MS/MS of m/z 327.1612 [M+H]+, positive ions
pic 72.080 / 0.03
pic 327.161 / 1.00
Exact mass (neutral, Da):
326.1543
Which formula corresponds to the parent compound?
C18H19FN4O
Identify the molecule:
2-tert-butyl-N-[(2-fluorophenyl)methyl]imidazo[1,2-b]pyridazine-6-carboxamide
Molecular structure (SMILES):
CC(C)(C)c1cn2nc(C(=O)NCc3ccccc3F)ccc2n1
Instrument:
Orbitrap ID-X
Energy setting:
NCE 20
